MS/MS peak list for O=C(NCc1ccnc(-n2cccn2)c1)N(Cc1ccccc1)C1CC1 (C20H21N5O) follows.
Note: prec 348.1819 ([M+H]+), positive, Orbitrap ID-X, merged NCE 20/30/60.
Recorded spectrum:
high [>30%]: 91.0539 [C7H7+]. mid [5-30%]: 59.0489 131.0600 [C8H7N2+] 148.1118 [C10H14N+] 201.0769 [C10H9N4O+] 291.1243 [C17H15N4O+].
